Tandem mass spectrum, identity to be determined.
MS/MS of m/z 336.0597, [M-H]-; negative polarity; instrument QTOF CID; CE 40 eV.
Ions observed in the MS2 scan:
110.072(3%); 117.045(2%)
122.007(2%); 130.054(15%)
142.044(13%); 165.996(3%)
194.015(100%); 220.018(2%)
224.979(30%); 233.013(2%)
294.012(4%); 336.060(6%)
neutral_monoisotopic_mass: 337.0667
Give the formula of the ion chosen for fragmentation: C13H14N5O2S2-
Give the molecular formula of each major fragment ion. 294.012 C10H8N5O2S2-, 224.979 C8H5N2O2S2-, 142.044 C5H8N3S-, 130.054 C8H6N2-
Formula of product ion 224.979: C8H5N2O2S2-
Losses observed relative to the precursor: C3H6 (propene) to 294.012
Proposed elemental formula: C13H15N5O2S2
rdbe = 9
Which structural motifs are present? sulfonamide, thioether, benzene ring
Identify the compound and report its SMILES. CC(C)n1cnnc1SCC1=Nc2ccccc2S(=O)(=O)N1
